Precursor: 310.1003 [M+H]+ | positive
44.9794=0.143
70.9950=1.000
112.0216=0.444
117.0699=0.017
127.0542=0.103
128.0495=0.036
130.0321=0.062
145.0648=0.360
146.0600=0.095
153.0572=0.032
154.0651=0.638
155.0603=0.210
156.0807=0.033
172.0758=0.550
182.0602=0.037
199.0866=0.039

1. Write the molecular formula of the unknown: C17H15N3OS
2. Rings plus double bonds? 12
3. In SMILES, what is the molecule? Cc1nc(CNC(=O)c2cncc(-c3ccccc3)c2)cs1
4. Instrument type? Orbitrap ID-X
5. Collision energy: NCE 60
